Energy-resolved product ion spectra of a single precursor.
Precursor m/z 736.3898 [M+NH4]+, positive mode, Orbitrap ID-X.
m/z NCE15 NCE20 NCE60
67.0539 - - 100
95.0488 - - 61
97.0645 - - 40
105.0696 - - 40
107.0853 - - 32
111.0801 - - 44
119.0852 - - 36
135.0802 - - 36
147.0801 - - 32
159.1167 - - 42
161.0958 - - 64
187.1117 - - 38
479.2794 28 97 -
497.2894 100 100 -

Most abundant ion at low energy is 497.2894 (C30H41O6+); at high energy it is 67.0539 (C5H7+).
FRAGMENTS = 497.2894 C30H41O6+, 479.2794 C30H39O5+, 187.1117 C13H15O+, 161.0958 C11H13O+, 159.1167 C12H15+, 147.0801 C10H11O+, 135.0802 C9H11O+, 119.0852 C9H11+
FORMULA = C38H54O13
CLASS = Steroidal glycosides
NP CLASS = Terpenoids / Triterpenoids
SMILES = CC(=O)OC(C)(C)C=CC(=O)C(C)(O)C1C(O)CC2(C)C3CC=C4C(C=C(OC5OC(CO)C(O)C(O)C5O)C(=O)C4(C)C)C3(C)C(=O)CC12C
MAIN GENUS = Citrullus
